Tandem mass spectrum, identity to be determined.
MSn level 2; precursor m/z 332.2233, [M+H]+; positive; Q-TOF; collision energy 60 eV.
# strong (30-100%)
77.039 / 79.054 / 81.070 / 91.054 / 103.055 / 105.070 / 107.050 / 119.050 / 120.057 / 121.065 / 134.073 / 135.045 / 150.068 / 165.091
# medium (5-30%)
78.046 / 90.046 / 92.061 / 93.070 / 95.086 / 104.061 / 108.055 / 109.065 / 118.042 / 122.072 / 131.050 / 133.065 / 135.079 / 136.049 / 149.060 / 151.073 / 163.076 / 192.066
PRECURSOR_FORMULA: C20H30NO3+. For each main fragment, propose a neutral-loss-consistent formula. 150.068 C9H10O2+, 135.045 C8H7O2+, 134.073 C9H10O+, 121.065 C8H9O+, 107.050 C7H7O+, 103.055 C8H7+, 91.054 C7H7+, 79.054 C6H7+. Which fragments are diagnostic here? 121.065 = methoxybenzyl, 107.050 = hydroxybenzyl, 91.054 = benzyl/tropylium, 77.039 = phenyl. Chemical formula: C20H29NO3. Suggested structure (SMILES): COc1ccc(CCNC(=O)C2C(C=C(C)C)C2(C)C)cc1OC. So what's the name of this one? N-[2-(3,4-dimethoxyphenyl)ethyl]-2,2-dimethyl-3-(2-methylprop-1-en-1-yl)cyclopropane-1-carboxamide.
